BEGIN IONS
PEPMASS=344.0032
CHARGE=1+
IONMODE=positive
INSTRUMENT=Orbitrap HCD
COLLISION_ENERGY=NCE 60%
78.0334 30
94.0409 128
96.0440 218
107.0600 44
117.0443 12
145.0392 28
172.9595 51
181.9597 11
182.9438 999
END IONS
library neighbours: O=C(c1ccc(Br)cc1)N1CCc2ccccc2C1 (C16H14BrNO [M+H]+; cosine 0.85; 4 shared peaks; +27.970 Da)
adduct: [M+H]+
formula: C15H10BrN3O2
smiles: O=C(Nc1cc(-c2ccccn2)no1)c1ccccc1Br
name: 2-BROMO-N-[3-(PYRIDIN-2-YL)-1,2-OXAZOL-5-YL]BENZAMIDE
